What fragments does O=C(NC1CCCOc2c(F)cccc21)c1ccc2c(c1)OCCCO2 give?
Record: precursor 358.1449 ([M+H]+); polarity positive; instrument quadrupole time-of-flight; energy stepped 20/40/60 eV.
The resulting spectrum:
strong (>30%): 165.071 [C10H10FO+] 194.082 [C10H12NO3+]
medium (5-30%): 91.054 [C7H7+] 93.034 [C6H5O+] 95.049 [C6H7O+] 109.045 [C7H6F+] 115.054 [C9H7+] 117.070 [C9H9+] 123.044 [C7H7O2+] 125.040 [C7H6FO+] 145.065 150.048 [C9H7FO+] 151.076 [C9H11O2+] 177.055 [C10H9O3+] 358.145 [C20H21FNO4+]
weak (<5%): 77.038 [C6H5+] 109.029 [C6H5O2+] 127.055 [C10H7+] 137.076 [C9H10F+]
